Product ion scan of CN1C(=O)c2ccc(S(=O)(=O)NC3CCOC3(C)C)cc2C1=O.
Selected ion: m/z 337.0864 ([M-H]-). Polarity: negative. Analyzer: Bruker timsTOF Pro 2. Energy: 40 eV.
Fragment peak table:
159.0327   0.04
160.0384   0.44
174.0557   0.96
175.0522   1.00
176.0389   0.37
179.0048   0.05
199.0513   0.05
202.0879   0.08
206.9997   0.05
213.0669   0.03
224.0021   0.03
228.0899   0.04
230.0698   0.15
243.1144   0.65
245.0934   0.07
273.1242   0.22
Ion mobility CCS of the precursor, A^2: 177.6
